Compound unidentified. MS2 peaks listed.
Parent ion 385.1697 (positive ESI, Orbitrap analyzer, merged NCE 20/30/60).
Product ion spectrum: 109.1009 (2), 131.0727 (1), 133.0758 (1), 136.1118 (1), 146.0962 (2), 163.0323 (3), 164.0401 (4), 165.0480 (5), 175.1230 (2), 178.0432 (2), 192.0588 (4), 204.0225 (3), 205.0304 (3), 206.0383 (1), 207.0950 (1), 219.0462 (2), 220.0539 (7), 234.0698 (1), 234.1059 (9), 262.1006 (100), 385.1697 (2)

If [M+H]+ is correct, the neutral compound is 385.1697 - 1.0073 = 384.1624 Da.
formula_candidates=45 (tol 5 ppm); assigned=C20H24N4O2S; error=+1.1 ppm; rdbe=11
Interpreting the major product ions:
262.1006 C13H16N3OS+, loss of C7H9NO
234.1059 C12H16N3S+, loss of C8H9NO2
220.0539 C10H10N3OS+, loss of C10H15NO
192.0588 C9H10N3S+, loss of C11H15NO2
164.0401 C8H8N2S+, loss of C12H17N2O2
Which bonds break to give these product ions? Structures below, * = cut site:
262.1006 *C(=O)CSc1nnc2c(n1)C1(C)CCC2C1(C)C
234.1059 *CSc1nnc2c(n1)C1(C)CCC2C1(C)C
Output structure COc1ccccc1NC(=O)CSc1nnc2c(n1)C1(C)CCC2C1(C)C, formula C20H24N4O2S.
